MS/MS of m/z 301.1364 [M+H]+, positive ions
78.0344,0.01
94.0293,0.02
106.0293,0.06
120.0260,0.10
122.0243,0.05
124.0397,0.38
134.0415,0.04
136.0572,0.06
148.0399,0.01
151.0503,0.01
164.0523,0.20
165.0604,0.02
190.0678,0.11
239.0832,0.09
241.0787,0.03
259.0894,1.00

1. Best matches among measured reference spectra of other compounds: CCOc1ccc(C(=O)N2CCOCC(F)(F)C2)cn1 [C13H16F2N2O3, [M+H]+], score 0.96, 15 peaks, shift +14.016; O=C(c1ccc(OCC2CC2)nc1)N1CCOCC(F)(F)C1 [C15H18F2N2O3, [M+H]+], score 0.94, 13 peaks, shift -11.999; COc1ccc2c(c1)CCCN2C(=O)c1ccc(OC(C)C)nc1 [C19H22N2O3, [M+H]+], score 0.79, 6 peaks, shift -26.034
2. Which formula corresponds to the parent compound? C14H18F2N2O3
3. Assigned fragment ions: 259.0894 C11H13F2N2O3+, 164.0523 C6H8F2NO2+, 124.0397 C6H6NO2+
4. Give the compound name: 6,6-difluoro-4-[6-(propan-2-yloxy)pyridine-3-carbonyl]-1,4-oxazepane
5. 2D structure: C1OCCN(C(=O)c2ccc(OC(C)C)nc2)CC1(F)F
6. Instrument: Bruker timsTOF Pro 2
7. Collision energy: 40 eV
8. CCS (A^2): 169.4
